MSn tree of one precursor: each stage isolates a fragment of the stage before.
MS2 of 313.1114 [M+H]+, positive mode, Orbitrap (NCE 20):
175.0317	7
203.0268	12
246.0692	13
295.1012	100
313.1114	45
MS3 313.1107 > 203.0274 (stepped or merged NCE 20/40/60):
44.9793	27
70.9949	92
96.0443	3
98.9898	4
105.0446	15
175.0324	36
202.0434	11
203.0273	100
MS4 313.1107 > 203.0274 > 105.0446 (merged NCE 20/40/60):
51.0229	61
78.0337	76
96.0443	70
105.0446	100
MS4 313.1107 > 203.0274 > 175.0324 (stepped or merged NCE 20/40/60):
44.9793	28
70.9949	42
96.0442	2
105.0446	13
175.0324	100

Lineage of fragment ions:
C16H17N4OS+ -(C6H10N2)-> C10H7N2OS+ -(CO)-> C9H7N2S+
1. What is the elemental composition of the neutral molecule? C16H16N4OS
2. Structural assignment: O=C(Cc1csc(-c2ccccn2)n1)NCCn1cccc1
